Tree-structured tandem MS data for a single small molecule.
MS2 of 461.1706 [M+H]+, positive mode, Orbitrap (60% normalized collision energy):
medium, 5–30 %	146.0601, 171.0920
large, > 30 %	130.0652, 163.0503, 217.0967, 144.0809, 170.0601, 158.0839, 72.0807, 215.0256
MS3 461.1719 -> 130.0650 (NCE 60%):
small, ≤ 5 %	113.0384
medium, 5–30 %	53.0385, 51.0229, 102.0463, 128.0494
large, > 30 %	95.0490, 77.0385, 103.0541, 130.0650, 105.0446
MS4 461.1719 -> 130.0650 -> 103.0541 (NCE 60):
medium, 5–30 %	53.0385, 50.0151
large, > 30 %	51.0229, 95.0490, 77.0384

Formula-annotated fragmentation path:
C26H25N2O6+ -(C17H17NO6)-> C9H8N+ -(CHN)-> C8H7+
FORMULA	C26H24N2O6
SMILES	O=C(COc1ccc2c3c(c(=O)oc2c1)CCCC3)NC(Cc1c[nH]c2ccccc12)C(=O)O
